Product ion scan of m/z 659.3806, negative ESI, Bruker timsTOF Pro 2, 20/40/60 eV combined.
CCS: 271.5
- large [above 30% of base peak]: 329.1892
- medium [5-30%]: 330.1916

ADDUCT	[2M-H]-
FORMULA	C19H26N2O3
PRECURSOR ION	C38H51N4O6-
